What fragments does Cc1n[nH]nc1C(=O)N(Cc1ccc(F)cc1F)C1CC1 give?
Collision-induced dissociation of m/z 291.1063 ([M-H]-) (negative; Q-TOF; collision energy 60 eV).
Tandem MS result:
strong (>30%): 134.0408 [C8H5FN-] 140.0501 [C10H6N-] 160.0564 [C10H7FN-]
medium (5-30%): 93.0134 [C6H2F-] 158.0410 185.0519 186.0353 188.0514 [C11H7FNO-]
